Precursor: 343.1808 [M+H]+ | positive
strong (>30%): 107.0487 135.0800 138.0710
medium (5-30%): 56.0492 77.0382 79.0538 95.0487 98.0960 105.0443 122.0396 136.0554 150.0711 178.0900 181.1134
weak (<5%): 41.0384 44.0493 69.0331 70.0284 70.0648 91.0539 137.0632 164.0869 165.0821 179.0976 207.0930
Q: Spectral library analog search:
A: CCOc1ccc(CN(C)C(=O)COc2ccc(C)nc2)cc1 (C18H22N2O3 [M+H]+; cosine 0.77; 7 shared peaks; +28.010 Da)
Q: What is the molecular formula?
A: C20H23FN2O2
Q: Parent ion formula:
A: C20H24FN2O2+
Q: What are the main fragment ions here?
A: 138.0710 C8H9FN+, 135.0800 C9H11O+, 107.0487 C7H7O+
Q: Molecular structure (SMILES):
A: c1(F)ccc(N2CCN(C(=O)C(CC)Oc3ccccc3)CC2)cc1
Q: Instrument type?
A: Orbitrap ID-X
Q: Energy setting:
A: NCE 60
